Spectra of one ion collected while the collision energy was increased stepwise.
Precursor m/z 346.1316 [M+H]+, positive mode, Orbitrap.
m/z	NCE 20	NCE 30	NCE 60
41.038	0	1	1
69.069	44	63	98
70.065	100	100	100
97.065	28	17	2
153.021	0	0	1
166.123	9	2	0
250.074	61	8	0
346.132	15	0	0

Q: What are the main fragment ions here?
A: 250.074 C12H13ClN3O+; 97.065 C6H9O+; 70.065 C4H8N+; 69.069 C5H9+
Q: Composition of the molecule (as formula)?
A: C18H20ClN3O2
Q: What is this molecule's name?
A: 3-(3-CHLOROPHENYL)-5-(1-CYCLOPENTANECARBONYLPYRROLIDIN-2-YL)-1,2,4-OXADIAZOLE
Q: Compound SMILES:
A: n1c(-c2cccc(Cl)c2)noc1C1CCCN1C(=O)C1CCCC1
